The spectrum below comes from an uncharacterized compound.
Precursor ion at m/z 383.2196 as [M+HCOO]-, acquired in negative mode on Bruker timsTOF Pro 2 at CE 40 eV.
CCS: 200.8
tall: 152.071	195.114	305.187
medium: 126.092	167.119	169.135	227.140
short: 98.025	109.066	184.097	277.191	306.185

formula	C18H30N2O4
smiles	COC(=O)C1CCC(C(=O)NCCNC(=O)CC2CCCC2)CC1
